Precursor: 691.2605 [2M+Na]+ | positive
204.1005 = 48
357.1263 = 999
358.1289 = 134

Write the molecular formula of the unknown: C17H22N2O3S
Write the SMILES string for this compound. COc1ccc(C(CO)N(C)C(=O)NCc2ccc(C)s2)cc1
Which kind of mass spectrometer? Bruker timsTOF Pro 2
CE: 20/40/60 eV combined
CCS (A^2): 259.9
